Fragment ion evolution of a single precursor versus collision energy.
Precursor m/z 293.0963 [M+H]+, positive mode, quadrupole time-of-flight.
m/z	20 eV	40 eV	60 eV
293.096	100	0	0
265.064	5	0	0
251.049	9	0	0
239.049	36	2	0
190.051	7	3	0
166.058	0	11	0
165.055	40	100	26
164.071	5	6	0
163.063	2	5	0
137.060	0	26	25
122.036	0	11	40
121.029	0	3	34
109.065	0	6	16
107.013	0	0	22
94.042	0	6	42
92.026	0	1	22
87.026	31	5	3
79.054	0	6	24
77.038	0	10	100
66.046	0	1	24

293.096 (C14H17N2O3S+) is most intense at low collision energy but is overtaken by 77.038 (C6H5+) at high collision energy.
- Can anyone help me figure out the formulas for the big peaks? 239.049 C10H11N2O3S+; 137.060 C8H9O2+; 122.036 C7H6O2+; 121.029 C7H5O2+; 109.065 C7H9O+; 94.042 C6H6O+; 92.026 C6H4O+; 87.026 C4H7S+
- MolecularFormula: C14H16N2O3S
- Inferred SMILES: C=CCCSc1nnc(-c2ccc(OC)c(OC)c2)o1
